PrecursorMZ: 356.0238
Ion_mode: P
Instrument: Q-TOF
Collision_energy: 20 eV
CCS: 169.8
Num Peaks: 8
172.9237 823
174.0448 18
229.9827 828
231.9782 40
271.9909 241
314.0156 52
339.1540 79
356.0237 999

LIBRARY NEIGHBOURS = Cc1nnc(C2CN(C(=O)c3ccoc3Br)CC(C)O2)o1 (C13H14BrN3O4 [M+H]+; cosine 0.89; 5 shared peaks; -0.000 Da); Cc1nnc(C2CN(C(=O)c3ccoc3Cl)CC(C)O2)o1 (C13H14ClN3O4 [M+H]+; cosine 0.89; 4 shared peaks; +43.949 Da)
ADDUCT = [M+H]+
FORMULA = C13H14BrN3O4
FRAGMENTS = 271.9909 C10H11BrNO3+, 229.9827 C8H9BrNO2+, 172.9237 C5H2BrO2+
GROUPS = amide; morpholine; furan; aryl bromide
SMILES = Cc1nnc(C2CN(C(=O)c3coc(Br)c3)CC(C)O2)o1
